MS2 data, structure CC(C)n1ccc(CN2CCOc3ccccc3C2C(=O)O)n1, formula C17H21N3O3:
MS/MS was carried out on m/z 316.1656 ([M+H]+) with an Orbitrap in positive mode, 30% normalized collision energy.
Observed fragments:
High (> 30 %) | 123.0913 [C7H11N2+]
Mid (5–30 %) | 67.0539 [C5H7+], 81.0444 [C4H5N2+], 91.0539 [C7H7+], 105.0332 [C7H5O+], 133.1009
Low (≤ 5 %) | 99.0550, 270.1597 [C16H20N3O+]
